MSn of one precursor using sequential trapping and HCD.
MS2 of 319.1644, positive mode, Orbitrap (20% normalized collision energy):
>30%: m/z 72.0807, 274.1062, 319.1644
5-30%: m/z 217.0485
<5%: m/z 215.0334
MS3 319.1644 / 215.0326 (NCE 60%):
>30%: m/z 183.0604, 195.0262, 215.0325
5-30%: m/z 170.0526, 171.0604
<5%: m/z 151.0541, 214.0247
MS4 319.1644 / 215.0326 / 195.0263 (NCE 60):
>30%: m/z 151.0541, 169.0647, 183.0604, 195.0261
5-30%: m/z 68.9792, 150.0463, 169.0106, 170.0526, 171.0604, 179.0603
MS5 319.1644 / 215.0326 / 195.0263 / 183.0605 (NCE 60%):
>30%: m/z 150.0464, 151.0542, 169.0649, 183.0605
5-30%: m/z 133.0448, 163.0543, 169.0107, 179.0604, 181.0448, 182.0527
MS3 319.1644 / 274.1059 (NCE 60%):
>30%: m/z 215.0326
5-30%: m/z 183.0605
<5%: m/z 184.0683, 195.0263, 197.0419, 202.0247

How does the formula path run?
C18H24FN2S+, minus C5H16N2 gives C13H8FS+, minus FH gives C13H7S+
C18H24FN2S+, minus C2H7N gives C16H17FNS+
adduct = [M+H]+
formula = C18H23FN2S
smiles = CN(C)CCN(C)Cc1ccccc1Sc1ccccc1F
